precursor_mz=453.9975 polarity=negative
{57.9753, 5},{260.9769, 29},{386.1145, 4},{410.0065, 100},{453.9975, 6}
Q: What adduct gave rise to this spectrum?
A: [M-H]-
Q: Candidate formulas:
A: C22H14ClNO4S2 (-1.1 ppm), C21H6FN7OS2 (-2.5 ppm), C23H9F4NOS2 (-3.1 ppm), C14H12F2NO12P (-3.8 ppm), C13H15Cl2N5O7S (-4.7 ppm); 173 CHNOPSFCl formulas within 5 ppm
Q: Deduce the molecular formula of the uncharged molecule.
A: C22H14ClNO4S2
Q: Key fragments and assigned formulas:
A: 410.0065 C21H13ClNO2S2-; 260.9769 C13H6ClO2S-; 57.9753 CNS-
Q: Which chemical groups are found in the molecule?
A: carboxylic acid; lactam; thioether; benzene ring; furan; aryl chloride
Q: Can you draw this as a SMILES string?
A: O=C(O)c1cc(-c2ccc(C=C3SC(=S)N(Cc4ccccc4)C3=O)o2)ccc1Cl
Q: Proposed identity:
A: 4E2RCat
Q: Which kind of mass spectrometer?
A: Orbitrap ID-X
Q: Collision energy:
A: stepped or merged NCE 15/20/60
